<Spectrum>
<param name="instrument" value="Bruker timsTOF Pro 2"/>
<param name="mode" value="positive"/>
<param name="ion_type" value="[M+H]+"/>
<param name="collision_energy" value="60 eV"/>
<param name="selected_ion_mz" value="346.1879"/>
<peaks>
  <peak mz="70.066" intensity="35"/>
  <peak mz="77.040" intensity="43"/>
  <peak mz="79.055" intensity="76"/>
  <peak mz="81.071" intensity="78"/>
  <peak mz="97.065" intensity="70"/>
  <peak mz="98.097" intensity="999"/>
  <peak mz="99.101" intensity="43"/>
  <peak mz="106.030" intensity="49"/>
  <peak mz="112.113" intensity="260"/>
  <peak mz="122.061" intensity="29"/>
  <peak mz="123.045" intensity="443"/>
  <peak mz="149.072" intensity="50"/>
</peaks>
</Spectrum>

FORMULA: C17H23N5O3
SMILES: CCc1ccc(C(=O)Nc2ncn(CC(=O)N3CCCCCC3)n2)o1
